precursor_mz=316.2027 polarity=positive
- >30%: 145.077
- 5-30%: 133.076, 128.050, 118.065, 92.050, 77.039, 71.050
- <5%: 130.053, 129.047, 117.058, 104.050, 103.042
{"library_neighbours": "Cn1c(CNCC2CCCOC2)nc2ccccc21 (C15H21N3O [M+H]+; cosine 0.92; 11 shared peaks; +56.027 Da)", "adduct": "[M+H]+", "formula": "C18H25N3O2", "fragments": "145.077 C9H9N2+; 133.076 C8H9N2+; 128.050 C9H6N+; 92.050 C6H6N+; 77.039 C6H5+", "smiles": "CCC1OCCCC1C(=O)N(C)Cc1nc2ccccc2n1C", "instrument": "Bruker timsTOF Pro 2", "collision_energy": "60 eV", "ccs": "175.4"}
